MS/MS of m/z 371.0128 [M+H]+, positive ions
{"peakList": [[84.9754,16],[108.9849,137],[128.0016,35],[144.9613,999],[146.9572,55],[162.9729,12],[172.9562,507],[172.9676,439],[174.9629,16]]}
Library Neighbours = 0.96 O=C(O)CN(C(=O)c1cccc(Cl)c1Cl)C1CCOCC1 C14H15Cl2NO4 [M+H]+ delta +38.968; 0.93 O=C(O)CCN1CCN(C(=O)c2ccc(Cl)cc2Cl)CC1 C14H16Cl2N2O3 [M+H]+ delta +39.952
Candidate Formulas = C14H12Cl2N4O2S (-0.8 ppm), C13F6N6O (+4.7 ppm), C13H11N2O7PS (+8.3 ppm), C17H16Cl2OS2 (+9.6 ppm); 190 CHNOPSFCl formulas within 10 ppm
Formula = C14H12Cl2N4O2S
Rdbe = 10
Smiles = Clc1cc(Cl)cc(C(=O)N2CCN(C(=O)c3cnns3)CC2)c1
Instrument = Bruker timsTOF Pro 2
Collision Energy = 60 eV
Ccs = 188.2
